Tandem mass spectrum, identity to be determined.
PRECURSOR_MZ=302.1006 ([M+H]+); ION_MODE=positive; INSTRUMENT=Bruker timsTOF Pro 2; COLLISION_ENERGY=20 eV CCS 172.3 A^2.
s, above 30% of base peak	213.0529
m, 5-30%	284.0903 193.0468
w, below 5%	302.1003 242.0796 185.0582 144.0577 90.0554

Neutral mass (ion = [M+H]+): 302.1006 - 1.0073 = 301.0933 Da.
44 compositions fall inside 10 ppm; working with C14H14F3NO3 (+2.5 ppm; RDBE 7).
Fragment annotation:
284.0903 C14H13F3NO2+, loss of water (H2O)
242.0796 C12H11F3NO+, loss of acetic acid (C2H4O2)
213.0529 C11H8F3O+, loss of C3H7NO2
90.0554 C3H8NO2+, loss of C11H7F3O
Substructures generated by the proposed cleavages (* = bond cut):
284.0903 *C(=O)CCNC(=O)C1CC1c1cccc(C(F)(F)F)c1
242.0796 *CNC(=O)C1CC1c1cccc(C(F)(F)F)c1
213.0529 *C(=O)C1CC1c1cccc(C(F)(F)F)c1
90.0554 *NCCC(=O)O
Assigned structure O=C(O)CCNC(=O)C1CC1c1cccc(C(F)(F)F)c1; molecular formula C14H14F3NO3.
